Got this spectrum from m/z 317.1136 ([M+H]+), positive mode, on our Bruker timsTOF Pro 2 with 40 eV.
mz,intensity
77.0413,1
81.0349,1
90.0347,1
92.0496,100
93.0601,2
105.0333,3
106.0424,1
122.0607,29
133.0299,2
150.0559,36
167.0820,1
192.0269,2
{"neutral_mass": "316.1059", "precursor_ion": "C16H17N2O5+", "fragments": "150.0559 C8H8NO2+, 122.0607 C7H8NO+, 105.0333 C7H5O+, 92.0496 C6H6N+", "formula": "C16H16N2O5", "rdbe": "10", "groups": "carboxylic acid, amide, methoxy, pyridine, furan", "smiles": "COc1cc(C)cnc1C(=O)N1CCc2occc2C1C(=O)O"}
